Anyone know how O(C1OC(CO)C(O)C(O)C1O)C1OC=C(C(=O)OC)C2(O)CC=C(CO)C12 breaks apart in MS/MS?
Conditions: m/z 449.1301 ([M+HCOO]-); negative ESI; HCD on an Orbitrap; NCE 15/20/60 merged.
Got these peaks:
44.9979, 44 [CHO2-] | 59.0135, 11 [C2H3O2-] | 68.9979, 19 [C3HO2-] | 71.0136, 5 [C3H3O2-] | 85.0292, 3 [C4H5O2-] | 89.0242, 13 [C3H5O3-] | 101.0242, 37 [C4H5O3-] | 113.0243, 4 [C5H5O3-] | 119.0349, 6 [C4H7O4-] | 139.0399, 6 [C7H7O3-] | 143.0347, 6 [C6H7O4-] | 161.0453, 5 [C6H9O5-] | 179.0558, 29 [C6H11O6-] | 241.0708, 100 [C11H13O6-] | 403.1226, 6 [C17H23O11-] | 449.1281, 15
